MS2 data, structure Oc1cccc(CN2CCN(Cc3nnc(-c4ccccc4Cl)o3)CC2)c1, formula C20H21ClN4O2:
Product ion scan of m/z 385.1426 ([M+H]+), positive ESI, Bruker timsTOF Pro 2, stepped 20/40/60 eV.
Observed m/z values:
strong (>30%): 107.0496 [C7H7O+]; 205.1344 [C12H17N2O+]; 385.1441 [C20H22ClN4O2+] | medium (5-30%): 70.0655 [C4H8N+]; 98.0842 [C5H10N2+]; 162.0917 [C10H12NO+] | weak (<5%): 77.0389 [C6H5+]; 97.0765 [C5H9N2+]; 133.0657 [C9H9O+]
CCS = 190.5
